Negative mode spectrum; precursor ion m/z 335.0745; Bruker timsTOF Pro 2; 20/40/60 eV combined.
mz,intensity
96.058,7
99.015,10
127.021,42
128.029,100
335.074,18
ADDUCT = [M-H]-
FORMULA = C15H17ClN4OS
RDBE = 9
SMILES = CCc1nnc(SC2CCCN(c3ccccc3Cl)C2=O)[nH]1
